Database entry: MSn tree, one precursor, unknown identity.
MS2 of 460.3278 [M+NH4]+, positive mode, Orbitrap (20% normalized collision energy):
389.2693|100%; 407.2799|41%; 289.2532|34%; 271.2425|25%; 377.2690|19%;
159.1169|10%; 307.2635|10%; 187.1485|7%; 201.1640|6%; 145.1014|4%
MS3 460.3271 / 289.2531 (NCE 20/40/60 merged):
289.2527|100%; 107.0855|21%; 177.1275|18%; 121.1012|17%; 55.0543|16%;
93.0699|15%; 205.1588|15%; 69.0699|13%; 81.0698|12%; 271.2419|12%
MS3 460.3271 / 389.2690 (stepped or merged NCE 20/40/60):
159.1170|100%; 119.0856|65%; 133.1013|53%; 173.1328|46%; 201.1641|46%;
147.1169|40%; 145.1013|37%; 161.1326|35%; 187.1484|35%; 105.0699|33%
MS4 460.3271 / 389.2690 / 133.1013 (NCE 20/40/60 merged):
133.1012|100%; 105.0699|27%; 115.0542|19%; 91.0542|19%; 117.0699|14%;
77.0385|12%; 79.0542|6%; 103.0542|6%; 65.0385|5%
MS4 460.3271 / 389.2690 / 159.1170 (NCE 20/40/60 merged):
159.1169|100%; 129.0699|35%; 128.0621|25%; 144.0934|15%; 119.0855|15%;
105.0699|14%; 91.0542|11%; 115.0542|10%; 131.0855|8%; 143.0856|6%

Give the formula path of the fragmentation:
C24H46NO7+, minus C4H13NO6 gives C20H33O+
C24H46NO7+, minus H9NO3 gives C24H37O4+, minus C14H24O4 gives C10H13+
C24H46NO7+, minus H9NO3 gives C24H37O4+, minus C12H22O4 gives C12H15+
{"formula": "C24H42O7", "smiles": "CC(CCOC(=O)CCC(=O)O)CCC1(C)C(C)CCC2(C)C1CC(O)C(O)C2(C)O"}
